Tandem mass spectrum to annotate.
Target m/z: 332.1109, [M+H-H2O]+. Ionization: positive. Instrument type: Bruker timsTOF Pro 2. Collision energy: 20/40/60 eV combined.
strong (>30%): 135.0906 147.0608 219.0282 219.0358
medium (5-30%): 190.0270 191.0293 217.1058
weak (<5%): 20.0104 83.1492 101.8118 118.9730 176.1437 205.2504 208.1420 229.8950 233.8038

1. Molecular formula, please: C18H20FNO3S
2. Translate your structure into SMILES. Cc1sc(C(=O)NCC2(O)CCOCC2)cc1-c1ccc(F)cc1
